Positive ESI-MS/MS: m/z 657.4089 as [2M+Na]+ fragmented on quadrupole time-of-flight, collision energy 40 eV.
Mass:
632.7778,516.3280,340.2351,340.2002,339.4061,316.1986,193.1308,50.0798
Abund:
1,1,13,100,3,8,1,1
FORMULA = C18H27N3O2
PRECURSOR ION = C36H54N6NaO4+
FRAGMENTS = 340.2002 C18H27N3NaO2+
RDBE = 7
SMILES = CC(CNC(=O)c1cc2c(cn1)OCCC2)CN1CCCCC1
NAME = N-[2-methyl-3-(piperidin-1-yl)propyl]-2H,3H,4H-pyrano[2,3-c]pyridine-6-carboxamide
